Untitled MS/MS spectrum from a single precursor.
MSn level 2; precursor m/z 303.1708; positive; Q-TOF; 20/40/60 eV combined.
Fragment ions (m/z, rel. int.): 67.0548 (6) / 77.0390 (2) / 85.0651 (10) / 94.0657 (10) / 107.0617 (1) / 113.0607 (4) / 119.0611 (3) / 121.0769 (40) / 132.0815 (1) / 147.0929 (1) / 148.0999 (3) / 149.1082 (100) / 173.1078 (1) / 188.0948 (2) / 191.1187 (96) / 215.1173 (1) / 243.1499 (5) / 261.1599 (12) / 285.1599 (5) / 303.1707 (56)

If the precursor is [M+H]+, then M = 303.1708 - 1.0073 = 302.1635 Da.
21 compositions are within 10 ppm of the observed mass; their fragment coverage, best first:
C17H22N2O3 +1.6 ppm, 100%
C11H23N6O2P +5.0 ppm, 100%
C10H19FN8O2 +6.7 ppm, 100%
Rather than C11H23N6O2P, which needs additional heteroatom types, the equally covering C17H22N2O3 is selected (+1.6 ppm, RDBE 8).
Explaining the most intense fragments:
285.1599 C17H21N2O2+, loss of water (H2O)
261.1599 C15H21N2O2+, loss of ketene (C2H2O)
243.1499 C15H19N2O+, loss of C2H4O2
191.1187 C11H15N2O+, loss of C6H8O2
149.1082 C9H13N2+, loss of C8H10O3
121.0769 C7H9N2+, loss of C10H14O3
94.0657 C6H8N+, loss of C11H15NO3
85.0651 C5H9O+, loss of C12H14N2O2
67.0548 C5H7+, loss of C12H16N2O3
Which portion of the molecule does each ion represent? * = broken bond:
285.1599 *CCCC(C*)C(=O)N1CCCN(C(C)=O)c2ccccc21
261.1599 *N1CCCN(C(=O)C2CCCOC2)c2ccccc21
191.1187 *N1CCCN(C(C)=O)c2ccccc21
149.1082 *N1CCCN(*)c2ccccc21
All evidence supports C17H22N2O3 with the connectivity CC(=O)N1CCCN(C(=O)C2CCCOC2)c2ccccc21.
